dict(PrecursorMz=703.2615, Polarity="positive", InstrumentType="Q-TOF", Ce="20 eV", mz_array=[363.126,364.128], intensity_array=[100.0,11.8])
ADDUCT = [2M+Na]+
NEUTRAL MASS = 340.1358
FORMULA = C18H20N4OS
FRAGMENTS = 363.126 C18H20N4NaOS+
